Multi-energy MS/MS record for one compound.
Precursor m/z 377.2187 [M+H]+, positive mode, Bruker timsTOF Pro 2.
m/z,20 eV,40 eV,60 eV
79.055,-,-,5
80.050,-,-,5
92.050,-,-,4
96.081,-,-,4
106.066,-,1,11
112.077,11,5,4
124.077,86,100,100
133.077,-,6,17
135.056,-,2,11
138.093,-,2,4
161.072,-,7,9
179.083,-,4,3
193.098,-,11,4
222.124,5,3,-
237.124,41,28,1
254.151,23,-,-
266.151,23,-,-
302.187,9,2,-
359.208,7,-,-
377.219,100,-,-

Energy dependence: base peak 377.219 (C19H29N4O4+) at low CE -> 124.077 (C7H10NO+) at high CE.
Fragments: 266.151 C13H20N3O3+, 254.151 C12H20N3O3+, 237.124 C12H17N2O3+, 193.098 C10H13N2O2+, 135.056 C7H7N2O+, 133.077 C8H9N2+, 124.077 C7H10NO+, 112.077 C6H10NO+
Formula: C19H28N4O4
Smiles: CCc1nc(C)c(CNC(=O)c2c3c(nn2CCOC)C(C)OC(C)C3)o1
